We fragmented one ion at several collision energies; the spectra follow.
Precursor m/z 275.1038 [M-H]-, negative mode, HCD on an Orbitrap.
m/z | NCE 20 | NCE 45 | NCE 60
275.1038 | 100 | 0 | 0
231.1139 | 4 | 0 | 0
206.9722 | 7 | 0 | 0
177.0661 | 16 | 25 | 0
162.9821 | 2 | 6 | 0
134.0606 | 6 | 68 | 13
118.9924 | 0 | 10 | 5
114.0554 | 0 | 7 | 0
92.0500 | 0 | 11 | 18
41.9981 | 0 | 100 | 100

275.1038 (C14H15N2O4-) dominates at low energy and 41.9981 (CNO-) at high energy.
FORMULA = C14H16N2O4
SMILES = CC(=O)Nc1ccc(C(=O)NCC2(C(=O)O)CC2)cc1
